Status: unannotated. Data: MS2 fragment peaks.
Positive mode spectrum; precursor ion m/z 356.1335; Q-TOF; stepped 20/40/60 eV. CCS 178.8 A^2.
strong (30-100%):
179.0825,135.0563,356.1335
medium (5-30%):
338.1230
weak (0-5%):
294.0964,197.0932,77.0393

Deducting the [M+H]+ adduct from the precursor gives 356.1335 - 1.0073 = 355.1262 Da.
Formula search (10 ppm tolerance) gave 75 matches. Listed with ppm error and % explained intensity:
C12H17F4N5O3 -1.5 ppm, 100%
C10H22N5O7P +1.5 ppm, 100%
C15H16F3N5O2 +1.7 ppm, 100%
C17H17N5O4 -5.2 ppm, 100%
In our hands C15H16F3N5O2 and C17H17N5O4 covered the product ions equally; we went with C15H16F3N5O2 (+1.7 ppm, RDBE 9).
So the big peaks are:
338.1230 C15H15F3N5O+, loss of water (H2O)
294.0964 C13H11F3N5+, loss of C2H6O2
179.0825 C9H11N2O2+, loss of C6H6F3N3
Fragment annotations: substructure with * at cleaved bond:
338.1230 *C(C)Cc1c(C(=O)NCc2nccc(C(F)(F)F)n2)n[nH]c1C(*)C
179.0825 *C(=O)c1n[nH]c2c1CC(C)OC2C
Candidate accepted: CC1Cc2c(C(=O)NCc3nccc(C(F)(F)F)n3)n[nH]c2C(C)O1, C15H16F3N5O2.
